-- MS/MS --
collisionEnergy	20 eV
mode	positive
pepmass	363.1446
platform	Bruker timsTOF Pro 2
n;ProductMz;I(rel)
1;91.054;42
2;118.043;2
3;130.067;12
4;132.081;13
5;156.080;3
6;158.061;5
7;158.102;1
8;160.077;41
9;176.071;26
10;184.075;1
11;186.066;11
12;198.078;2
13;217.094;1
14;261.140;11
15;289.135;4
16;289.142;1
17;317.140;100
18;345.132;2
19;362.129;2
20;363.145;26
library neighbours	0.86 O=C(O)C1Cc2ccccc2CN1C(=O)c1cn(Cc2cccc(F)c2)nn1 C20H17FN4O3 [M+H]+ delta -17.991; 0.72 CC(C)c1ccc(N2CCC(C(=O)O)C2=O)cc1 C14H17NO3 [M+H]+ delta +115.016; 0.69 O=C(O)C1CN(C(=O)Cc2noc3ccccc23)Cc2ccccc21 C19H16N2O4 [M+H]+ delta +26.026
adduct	[M+H]+
neutral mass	362.1379
formula	C20H18N4O3
fragments	317.140 C19H17N4O+; 186.066 C10H8N3O+; 176.071 C10H10NO2+; 160.077 C10H10NO+; 158.061 C10H8NO+; 132.081 C9H10N+; 130.067 C9H8N+; 91.054 C7H7+
smiles	O=C(O)C1Cc2ccccc2CN1C(=O)c1cn(Cc2ccccc2)nn1
